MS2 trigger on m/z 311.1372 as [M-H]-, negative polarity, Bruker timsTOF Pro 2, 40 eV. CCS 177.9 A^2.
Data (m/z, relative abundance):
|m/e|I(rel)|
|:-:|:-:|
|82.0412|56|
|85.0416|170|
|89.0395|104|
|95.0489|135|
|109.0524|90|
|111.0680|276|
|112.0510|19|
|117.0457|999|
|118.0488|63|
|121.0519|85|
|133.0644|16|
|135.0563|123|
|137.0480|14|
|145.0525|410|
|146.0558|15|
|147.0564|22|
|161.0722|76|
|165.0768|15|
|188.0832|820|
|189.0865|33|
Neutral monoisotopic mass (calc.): 312.1447
Formula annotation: C14H16N8O
Output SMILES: Cc1nc(CNC(=O)C(C)n2nnc(-c3ccccc3)n2)n[nH]1
